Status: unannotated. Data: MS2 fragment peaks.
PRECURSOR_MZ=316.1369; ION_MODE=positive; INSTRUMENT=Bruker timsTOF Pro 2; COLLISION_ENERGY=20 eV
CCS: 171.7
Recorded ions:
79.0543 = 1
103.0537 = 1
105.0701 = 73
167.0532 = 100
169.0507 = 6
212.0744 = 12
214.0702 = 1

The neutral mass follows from [M+H]+ as 316.1369 - 1.0073 = 315.1296 Da.
Only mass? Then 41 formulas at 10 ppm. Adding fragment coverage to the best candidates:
C16H15F2N5 +0.2 ppm, 99%
C18H21NO2S +1.0 ppm, 100%
C15H19F2NO4 +4.5 ppm, 100%
Fragment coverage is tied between C18H21NO2S and C15H19F2NO4; the assignment is C18H21NO2S (+1.0 ppm, RDBE 9).
Main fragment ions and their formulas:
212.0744 C10H14NO2S+, loss of C8H8
167.0532 C9H11OS+, loss of C9H11NO
105.0701 C8H9+, loss of C10H13NO2S
Substructure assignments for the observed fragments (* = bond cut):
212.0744 *NC(=O)C(C)Sc1ccc(OC)cc1
167.0532 *C(C)Sc1ccc(OC)cc1
105.0701 *C(C)c1ccccc1
Identity: 2-[(4-methoxyphenyl)sulfanyl]-N-(1-phenylethyl)propanamide, C18H21NO2S, structure COc1ccc(SC(C)C(=O)NC(C)c2ccccc2)cc1.
Can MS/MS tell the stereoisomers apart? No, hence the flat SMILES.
